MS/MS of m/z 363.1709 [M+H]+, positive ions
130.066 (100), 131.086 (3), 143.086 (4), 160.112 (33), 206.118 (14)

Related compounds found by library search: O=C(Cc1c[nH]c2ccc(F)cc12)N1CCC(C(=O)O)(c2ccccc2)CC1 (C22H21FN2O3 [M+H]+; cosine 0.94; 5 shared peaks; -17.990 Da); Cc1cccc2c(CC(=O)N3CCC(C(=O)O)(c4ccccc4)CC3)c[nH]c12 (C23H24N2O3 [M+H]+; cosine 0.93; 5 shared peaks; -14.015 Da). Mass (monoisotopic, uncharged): 362.1630. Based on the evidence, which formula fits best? C22H22N2O3. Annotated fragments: 206.118 C12H16NO2+; 160.112 C11H14N+; 143.086 C11H11+; 130.066 C9H8N+. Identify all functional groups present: carboxylic acid; amide; benzene ring; indole; piperidine. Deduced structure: O=C(Cc1c[nH]c2ccccc12)N1CCC(C(=O)O)(c2ccccc2)CC1. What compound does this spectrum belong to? 1-[2-(1H-indol-3-yl)acetyl]-4-phenylpiperidine-4-carboxylic acid. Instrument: Bruker timsTOF Pro 2. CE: 40 eV. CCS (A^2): 190.3.
